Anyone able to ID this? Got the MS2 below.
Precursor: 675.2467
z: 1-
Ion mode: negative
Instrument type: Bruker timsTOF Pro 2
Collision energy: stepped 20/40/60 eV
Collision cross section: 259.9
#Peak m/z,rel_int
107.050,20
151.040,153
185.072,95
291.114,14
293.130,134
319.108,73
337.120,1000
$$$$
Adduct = [2M-H]-
Formula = C19H18N2O4
Smiles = O=C(O)C1CC=CCC1C(=O)Nc1ccc(Oc2ccncc2)cc1
Name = 6-{[4-(pyridin-4-yloxy)phenyl]carbamoyl}cyclohex-3-ene-1-carboxylic acid
